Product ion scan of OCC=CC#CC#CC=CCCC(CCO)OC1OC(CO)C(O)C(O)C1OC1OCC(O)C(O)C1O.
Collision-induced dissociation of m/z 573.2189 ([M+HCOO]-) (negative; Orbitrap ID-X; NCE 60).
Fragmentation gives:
(59.013,1000)[C2H3O2-] (71.013,495)[C3H3O2-] (85.029,116)[C4H5O2-] (87.008,201)[C3H3O3-] (89.024,443)[C3H5O3-] (101.024,231)[C4H5O3-] (131.034,591)[C5H7O4-] (191.055,150)[C7H11O6-]
